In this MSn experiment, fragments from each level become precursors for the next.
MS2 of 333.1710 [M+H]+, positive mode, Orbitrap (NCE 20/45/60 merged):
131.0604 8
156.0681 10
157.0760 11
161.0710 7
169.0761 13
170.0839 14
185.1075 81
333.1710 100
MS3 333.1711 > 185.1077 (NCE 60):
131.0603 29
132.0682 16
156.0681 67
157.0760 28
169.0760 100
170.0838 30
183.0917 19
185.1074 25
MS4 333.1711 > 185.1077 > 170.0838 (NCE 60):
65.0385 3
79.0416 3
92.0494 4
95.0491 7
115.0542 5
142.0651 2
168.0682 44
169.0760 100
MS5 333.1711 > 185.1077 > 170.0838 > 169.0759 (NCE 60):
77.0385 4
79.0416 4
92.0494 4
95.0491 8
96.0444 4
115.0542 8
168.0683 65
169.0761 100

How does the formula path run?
C20H21N4O+ -(C8H8N2O)-> C12H13N2+ -(CH3)-> C11H10N2+ -(H)-> C11H9N2+
1. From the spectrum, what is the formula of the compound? C20H20N4O
2. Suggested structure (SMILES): Cc1ccc2oc(N3CCC(c4nc5ccccc5[nH]4)CC3)nc2c1
